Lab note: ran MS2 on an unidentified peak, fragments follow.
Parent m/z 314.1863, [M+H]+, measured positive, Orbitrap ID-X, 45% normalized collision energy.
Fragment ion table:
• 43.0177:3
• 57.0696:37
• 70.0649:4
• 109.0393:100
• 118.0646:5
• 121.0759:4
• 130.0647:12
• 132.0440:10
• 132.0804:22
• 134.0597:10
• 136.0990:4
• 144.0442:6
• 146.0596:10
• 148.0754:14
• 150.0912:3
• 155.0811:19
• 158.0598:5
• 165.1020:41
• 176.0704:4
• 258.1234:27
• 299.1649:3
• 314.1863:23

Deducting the [M+H]+ adduct from the precursor gives 314.1863 - 1.0073 = 313.1790 Da.
Of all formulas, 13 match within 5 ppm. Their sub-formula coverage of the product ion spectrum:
C18H23N3O2 0.0 ppm, 99%
C8H21F2N9O2 +1.3 ppm, 54%
C13H24ClN7 +2.7 ppm, 61%
C15H24FN3O3 -3.7 ppm, 78%
C11H20FN9O +4.9 ppm, 81%
Evidence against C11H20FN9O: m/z 176.0704 is matched only by C10H10NO2+ from C18H23N3O2.
Fragment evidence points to C18H23N3O2; deviation 0.0 ppm, 9 rings plus double bonds.
Main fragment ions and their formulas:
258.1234 C14H16N3O2+, loss of butene (C4H8)
165.1020 C9H13N2O+, loss of C9H11NO
148.0754 C9H10NO+, loss of C9H14N2O
134.0597 C8H8NO+, loss of C10H16N2O
132.0804 C9H10N+, loss of C9H14N2O2
132.0440 C8H6NO+, loss of C10H18N2O
130.0647 C9H8N+, loss of C9H16N2O2
109.0393 C5H5N2O+, loss of C13H19NO
57.0696 C4H9+, loss of C14H15N3O2; butyl cation
All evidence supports C18H23N3O2 with the connectivity Cn1nc(C(C)(C)C)cc1C(=O)N1CC(CO)c2ccccc21.
